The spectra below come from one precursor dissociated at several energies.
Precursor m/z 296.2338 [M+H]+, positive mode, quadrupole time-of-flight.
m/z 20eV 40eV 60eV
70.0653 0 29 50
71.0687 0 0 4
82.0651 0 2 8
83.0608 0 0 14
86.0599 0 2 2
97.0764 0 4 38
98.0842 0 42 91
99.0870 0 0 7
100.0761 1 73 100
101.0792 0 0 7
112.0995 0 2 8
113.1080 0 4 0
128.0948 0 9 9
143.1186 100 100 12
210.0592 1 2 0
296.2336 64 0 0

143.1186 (C7H15N2O+) dominates at low energy and 100.0761 (C5H10NO+) at high energy.
Main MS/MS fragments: 143.1186 C7H15N2O+; 100.0761 C5H10NO+; 98.0842 C5H10N2+; 97.0764 C5H9N2+; 83.0608 C4H7N2+; 70.0653 C4H8N+
What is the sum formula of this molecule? C16H29N3O2
Please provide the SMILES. CCN(C(=O)CN1CCN(CCO)CC1)C1=CCCCC1
